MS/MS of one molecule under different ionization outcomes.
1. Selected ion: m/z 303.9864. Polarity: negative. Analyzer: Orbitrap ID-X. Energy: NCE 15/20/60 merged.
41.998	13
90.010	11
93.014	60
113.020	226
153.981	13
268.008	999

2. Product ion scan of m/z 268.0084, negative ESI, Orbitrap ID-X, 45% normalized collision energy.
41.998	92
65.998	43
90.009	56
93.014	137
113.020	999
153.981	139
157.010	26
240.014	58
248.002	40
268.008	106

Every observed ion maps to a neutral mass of 269.0170 from 303.9864 as [M+Cl]-; 269.0157 from 268.0084 as [M-H]-.
1. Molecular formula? C11H6ClF2N3O
2. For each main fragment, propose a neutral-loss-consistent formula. from the [M+Cl]- precursor, 268.008 C11H5ClF2N3O-, 113.020 C6H3F2-, 93.014 C6H2F-
3. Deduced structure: O=C(Nc1cnc(Cl)nc1)c1ccc(F)c(F)c1
